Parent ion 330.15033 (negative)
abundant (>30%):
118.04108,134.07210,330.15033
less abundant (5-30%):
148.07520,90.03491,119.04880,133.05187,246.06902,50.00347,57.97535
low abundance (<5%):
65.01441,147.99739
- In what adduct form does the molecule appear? [M-H]-
- Formula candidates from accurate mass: C11H26FN3O5S (-0.3 ppm), C15H21N7S (-0.9 ppm), C19H22FNO3 (-2.3 ppm), C13H27ClFNO5 (+4.3 ppm), C12H22FN7OS (-4.4 ppm); 21 CHNOPSFCl formulas within 5 ppm
- MolecularFormula: C15H21N7S
- What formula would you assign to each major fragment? 246.06902 C10H10N6S-; 90.03491 C6H4N-; 50.00347 C3N-
- Substructures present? tertiary amine; piperidine; pyrazole
- Please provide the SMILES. CC(C)c1cc(-c2nn3c(CN4CCCCC4)nnc3s2)n[nH]1
- Which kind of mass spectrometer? Orbitrap ID-X, MSn scans merged into one pseudo-MS2
- Collision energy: NCE 20/40/45/60 merged
